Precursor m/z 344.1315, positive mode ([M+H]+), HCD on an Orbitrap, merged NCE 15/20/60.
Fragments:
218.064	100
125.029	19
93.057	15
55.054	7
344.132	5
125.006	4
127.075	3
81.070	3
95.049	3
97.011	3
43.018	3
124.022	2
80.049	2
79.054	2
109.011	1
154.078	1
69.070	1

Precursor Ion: C19H22NO3S+
Formula: C19H21NO3S
Rdbe: 10
Smiles: CC1CC(C(=O)N=S(=O)(c2ccccc2)c2ccccc2)CCO1
